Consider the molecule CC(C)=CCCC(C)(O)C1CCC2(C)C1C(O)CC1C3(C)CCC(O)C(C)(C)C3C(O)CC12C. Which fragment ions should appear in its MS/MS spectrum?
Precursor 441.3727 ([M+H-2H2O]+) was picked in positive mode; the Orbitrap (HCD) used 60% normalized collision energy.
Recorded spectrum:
>30%: 67.054 [C5H7+]; 69.069 [C5H9+]; 81.069 [C6H9+]; 93.069 [C7H9+]; 95.085 [C7H11+]; 105.069 [C8H9+]; 107.085 [C8H11+]; 109.101 [C8H13+]; 119.085 [C9H11+]; 121.101 [C9H13+]; 123.116 [C9H15+]; 133.101 [C10H13+]; 135.116 [C10H15+]; 145.101 [C11H13+]; 147.116 [C11H15+]; 161.132 [C12H17+] | 5-30%: 55.054 [C4H7+]; 91.054 [C7H7+]; 149.132 [C11H17+]; 159.116 [C12H15+]
